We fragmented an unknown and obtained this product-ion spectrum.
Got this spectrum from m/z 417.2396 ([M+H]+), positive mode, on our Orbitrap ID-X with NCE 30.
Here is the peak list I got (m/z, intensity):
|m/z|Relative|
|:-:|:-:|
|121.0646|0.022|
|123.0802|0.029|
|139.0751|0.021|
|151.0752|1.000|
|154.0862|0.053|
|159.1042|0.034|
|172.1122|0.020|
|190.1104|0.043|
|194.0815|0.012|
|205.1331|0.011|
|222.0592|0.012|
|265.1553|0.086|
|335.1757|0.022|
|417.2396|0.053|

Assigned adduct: [M+H]+. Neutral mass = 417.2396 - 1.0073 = 416.2323 Da.
My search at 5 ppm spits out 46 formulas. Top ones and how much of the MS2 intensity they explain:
C20H33FN2O6 +0.1 ppm, 96%
C16H32N8O3S +1.2 ppm, 98%
C23H32N2O5 +2.9 ppm, 98%
C21H34F2N2O2S +3.4 ppm, 98%
C22H33N4O2P -4.3 ppm, 91%
Tie-break: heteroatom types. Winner C23H32N2O5 (+2.9 ppm, RDBE 9); runner-up C16H32N8O3S needs more element kinds.
Fragment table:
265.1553 C14H21N2O3+, loss of C9H12O2
190.1104 C11H14N2O+, loss of C12H19O4
159.1042 C11H13N+, loss of C12H20NO5
154.0862 C8H12NO2+, loss of C15H21NO3
151.0752 C9H11O2+, loss of C14H22N2O3
Which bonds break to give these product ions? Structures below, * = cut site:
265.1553 *OCC(O)CN1CCN(c2ccccc2OC)CC1
190.1104 *N1CCN(c2ccccc2OC)CC1
151.0752 *Cc1cc(OC)ccc1OC
Compound: COc1ccc(OC)c(COCC(O)CN2CCN(c3ccccc3OC)CC2)c1; Formula: C23H32N2O5
